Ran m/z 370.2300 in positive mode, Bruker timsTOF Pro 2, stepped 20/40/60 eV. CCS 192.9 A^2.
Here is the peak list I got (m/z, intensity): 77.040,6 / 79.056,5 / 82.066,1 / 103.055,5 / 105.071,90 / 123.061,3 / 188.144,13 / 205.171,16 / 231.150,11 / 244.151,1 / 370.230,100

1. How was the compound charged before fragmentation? [M+H]+
2. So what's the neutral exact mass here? 369.2216
3. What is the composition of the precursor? C22H29FN3O+
4. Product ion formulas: 231.150 C14H19N2O+, 123.061 C8H8F+
5. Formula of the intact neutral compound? C22H28FN3O
6. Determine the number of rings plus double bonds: 10
7. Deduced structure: c1(C)ccccc1CN1CCC(NC(=O)NCc2ccc(F)c(C)c2)CC1
8. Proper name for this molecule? 1-[(4-fluoro-3-methylphenyl)methyl]-3-{1-[(2-methylphenyl)methyl]piperidin-4-yl}urea
